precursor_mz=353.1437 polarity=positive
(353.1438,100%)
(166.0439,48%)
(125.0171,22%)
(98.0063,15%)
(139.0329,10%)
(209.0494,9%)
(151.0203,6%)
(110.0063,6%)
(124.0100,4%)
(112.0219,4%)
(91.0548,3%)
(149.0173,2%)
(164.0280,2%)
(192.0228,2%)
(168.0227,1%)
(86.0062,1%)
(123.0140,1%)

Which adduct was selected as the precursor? [M+H]+. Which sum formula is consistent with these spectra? C19H20N4OS. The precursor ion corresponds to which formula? C19H21N4OS+. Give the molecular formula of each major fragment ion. 209.0494 C8H9N4OS+, 166.0439 C7H8N3S+, 139.0329 C6H7N2S+, 125.0171 C5H5N2S+, 124.0100 C5H4N2S+, 91.0548 C7H7+. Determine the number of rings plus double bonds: 12. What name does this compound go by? 2-(1-methyl-1H-pyrazol-4-yl)-N-[(1R,2S)-2-phenylcyclopentyl]-1,3-thiazole-5-carboxamide. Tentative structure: Cn1cc(-c2ncc(C(=O)NC3CCCC3c3ccccc3)s2)cn1. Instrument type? Bruker timsTOF Pro 2. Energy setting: 20/40/60 eV combined. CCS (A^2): 189.6.
